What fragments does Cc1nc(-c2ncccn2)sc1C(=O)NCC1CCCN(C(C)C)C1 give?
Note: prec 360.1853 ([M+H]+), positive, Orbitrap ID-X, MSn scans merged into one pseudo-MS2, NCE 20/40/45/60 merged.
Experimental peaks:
204.0226 | 100 <C9H6N3OS+>; 70.9949 | 68; 178.0433 | 29 <C8H8N3S+>; 44.9794 | 26; 176.0278 | 26 <C8H6N3S+>; 360.1850 | 13 <C18H26N5OS+>; 136.0090 | 7 <C6H4N2S+>; 140.1433 | 6 <C9H18N+>; 73.0105 | 4; 98.0963 | 3 <C6H12N+>; 106.0399 | 3; 82.9823 | 3
